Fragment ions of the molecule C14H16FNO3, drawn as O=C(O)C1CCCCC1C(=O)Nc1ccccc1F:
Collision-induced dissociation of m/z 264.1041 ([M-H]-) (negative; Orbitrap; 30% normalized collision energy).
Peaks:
Weak: 125.0601 200.1073 264.1035. Medium: 109.0654. Strong: 110.0406 153.0551.
